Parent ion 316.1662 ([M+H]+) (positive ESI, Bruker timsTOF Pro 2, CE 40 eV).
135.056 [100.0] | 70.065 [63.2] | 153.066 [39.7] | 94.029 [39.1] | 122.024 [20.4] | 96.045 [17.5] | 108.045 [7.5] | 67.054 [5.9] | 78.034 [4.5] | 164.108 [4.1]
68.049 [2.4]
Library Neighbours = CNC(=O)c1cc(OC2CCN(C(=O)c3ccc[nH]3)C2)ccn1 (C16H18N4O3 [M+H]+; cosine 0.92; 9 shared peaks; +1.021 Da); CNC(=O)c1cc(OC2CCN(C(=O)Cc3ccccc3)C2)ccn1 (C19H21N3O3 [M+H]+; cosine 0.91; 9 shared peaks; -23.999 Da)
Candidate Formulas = C10H27ClN5O2P (-0.5 ppm), C17H21N3O3 (+2.0 ppm), C11H22N7O2P (+5.3 ppm), C8H26N7O2PS (-5.4 ppm), C10H18FN9O2 (+6.9 ppm); 34 CHNOPSFCl formulas within 10 ppm
Formula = C17H21N3O3
Smiles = CNC(=O)c1cc(OC2CCN(C(=O)C3CC=CC3)C2)ccn1
